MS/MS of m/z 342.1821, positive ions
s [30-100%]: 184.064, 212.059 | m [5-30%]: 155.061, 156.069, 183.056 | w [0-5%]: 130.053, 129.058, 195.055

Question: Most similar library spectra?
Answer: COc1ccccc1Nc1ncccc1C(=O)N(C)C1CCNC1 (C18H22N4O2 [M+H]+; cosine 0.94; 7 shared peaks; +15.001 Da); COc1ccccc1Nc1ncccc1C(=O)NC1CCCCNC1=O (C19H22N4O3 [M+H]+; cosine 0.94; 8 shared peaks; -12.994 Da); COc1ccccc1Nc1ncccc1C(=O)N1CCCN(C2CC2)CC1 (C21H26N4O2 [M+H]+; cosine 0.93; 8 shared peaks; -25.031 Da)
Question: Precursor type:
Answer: [M+H]+
Question: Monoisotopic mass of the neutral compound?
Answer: 341.1739
Question: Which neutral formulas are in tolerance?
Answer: C16H30ClF2NS (-2.1 ppm), C19H23N3O3 (+2.6 ppm), C18H28ClNO3 (-2.8 ppm), C11H28ClN7OS (-4.8 ppm), C17H22F3N3O (+9.8 ppm); 41 CHNOPSFCl formulas within 10 ppm
Question: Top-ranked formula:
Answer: C19H23N3O3
Question: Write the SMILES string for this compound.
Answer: COc1ccccc1Nc1ncccc1C(=O)NC(C)C1CCCO1
Question: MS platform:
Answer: Bruker timsTOF Pro 2
Question: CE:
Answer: 60 eV
Question: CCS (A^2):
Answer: 187.3
